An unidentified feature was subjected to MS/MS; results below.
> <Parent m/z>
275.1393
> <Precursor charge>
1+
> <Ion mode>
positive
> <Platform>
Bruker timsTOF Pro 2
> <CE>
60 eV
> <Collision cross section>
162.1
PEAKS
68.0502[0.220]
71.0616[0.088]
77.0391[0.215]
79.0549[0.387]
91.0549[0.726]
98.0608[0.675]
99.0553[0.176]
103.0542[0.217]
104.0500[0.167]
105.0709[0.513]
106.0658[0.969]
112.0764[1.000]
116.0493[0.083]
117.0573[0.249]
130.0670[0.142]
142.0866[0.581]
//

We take [M+H]+, so the intact neutral weighs 275.1393 - 1.0073 = 274.1320 Da.
A 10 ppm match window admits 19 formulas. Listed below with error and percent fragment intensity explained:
C15H18N2O3 +1.0 ppm, 100%
C8H18N8OS -1.5 ppm, 96%
C9H19N6O2P +4.8 ppm, 96%
C8H15FN8O2 +6.7 ppm, 99%
Assigned: C15H18N2O3; ppm error +1.0; rings + double bonds 8.
Key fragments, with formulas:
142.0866 C7H12NO2+, loss of C8H7NO
117.0573 C8H7N+, loss of C7H12NO3
112.0764 C6H10NO+, loss of C9H9NO2
106.0658 C7H8N+, loss of C8H11NO3
98.0608 C5H8NO+, loss of C10H11NO2
91.0549 C7H7+, loss of C8H12N2O3; benzyl/tropylium
79.0549 C6H7+, loss of C9H12N2O3
Bond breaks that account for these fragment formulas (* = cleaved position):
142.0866 *CCN(*)C(=O)C1CCOC1
91.0549 *C(*)c1ccccc1
79.0549 *c1ccccc1
Top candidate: 4-(oxolane-3-carbonyl)-3-phenylpiperazin-2-one, C15H18N2O3, SMILES O=C1NCCN(C(=O)C2CCOC2)C1c1ccccc1
